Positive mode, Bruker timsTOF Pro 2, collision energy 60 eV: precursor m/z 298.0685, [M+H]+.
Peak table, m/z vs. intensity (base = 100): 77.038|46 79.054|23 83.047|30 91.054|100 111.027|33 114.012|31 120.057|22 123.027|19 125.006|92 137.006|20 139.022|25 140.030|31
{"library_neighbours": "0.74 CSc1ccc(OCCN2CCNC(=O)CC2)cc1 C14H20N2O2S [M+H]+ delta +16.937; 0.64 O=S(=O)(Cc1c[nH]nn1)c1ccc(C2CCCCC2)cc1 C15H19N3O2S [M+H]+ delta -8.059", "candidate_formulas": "C12H15N3O2S2 (+2.2 ppm), C7H10F3N7OS (-2.5 ppm), C9H13F6NOS (-3.3 ppm), C17H9F2NO2 (+3.7 ppm), C12H7F4N5 (-8.5 ppm); 52 CHNOPSFCl formulas within 10 ppm", "formula": "C12H15N3O2S2", "fragments": "125.006 C6H5OS+; 114.012 C3H4N3S+; 111.027 C6H7S+; 91.054 C7H7+; 77.038 C6H5+", "diagnostic_ions": "77.038 = phenyl", "smiles": "CSc1ccc(OCCn2cnnc2S(C)=O)cc1"}
